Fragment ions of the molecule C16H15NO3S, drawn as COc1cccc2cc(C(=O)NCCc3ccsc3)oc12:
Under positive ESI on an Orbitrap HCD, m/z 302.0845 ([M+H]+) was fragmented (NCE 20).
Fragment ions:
# over 30%
111.026 [C6H7S+], 175.039 [C10H7O3+], 192.065 [C10H10NO3+]
# 5 to 30%
62.018, 285.058 [C16H13O3S+], 302.085 [C16H16NO3S+]
# up to 5%
149.060 [C9H9O2+], 204.065 [C11H10NO3+]
